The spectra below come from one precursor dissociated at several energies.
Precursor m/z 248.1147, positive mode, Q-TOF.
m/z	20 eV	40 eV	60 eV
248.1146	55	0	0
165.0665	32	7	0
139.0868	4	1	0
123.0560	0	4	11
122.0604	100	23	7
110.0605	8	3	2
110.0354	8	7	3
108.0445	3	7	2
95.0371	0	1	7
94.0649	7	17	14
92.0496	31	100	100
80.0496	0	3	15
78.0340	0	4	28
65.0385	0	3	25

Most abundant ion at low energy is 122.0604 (C7H8NO+); at high energy it is 92.0496 (C6H6N+).
ADDUCT	[M+H]+
FORMULA	C11H13N5O2
SMILES	N(C(=O)NCc1cccnc1OC)c1cn[nH]c1
NAME	1-[(2-methoxypyridin-3-yl)methyl]-3-(1H-pyrazol-4-yl)urea
